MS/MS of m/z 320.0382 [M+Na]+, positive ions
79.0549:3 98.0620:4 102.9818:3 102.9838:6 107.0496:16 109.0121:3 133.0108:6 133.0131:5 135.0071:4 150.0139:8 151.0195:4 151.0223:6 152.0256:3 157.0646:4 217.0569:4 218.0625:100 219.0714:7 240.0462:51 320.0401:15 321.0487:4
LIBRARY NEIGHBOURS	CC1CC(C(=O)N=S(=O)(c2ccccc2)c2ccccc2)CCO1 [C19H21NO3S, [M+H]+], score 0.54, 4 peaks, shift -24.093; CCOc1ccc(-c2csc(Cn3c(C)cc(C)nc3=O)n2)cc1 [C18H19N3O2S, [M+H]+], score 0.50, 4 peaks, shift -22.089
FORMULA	C13H15NO3S2
SMILES	CC(C)(c1nc(-c2ccc(O)cc2)cs1)S(C)(=O)=O
NAME	4-[2-(2-methanesulfonylpropan-2-yl)-1,3-thiazol-4-yl]phenol
INSTRUMENT	Bruker timsTOF Pro 2
COLLISION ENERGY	stepped 20/40/60 eV
CCS	225.0
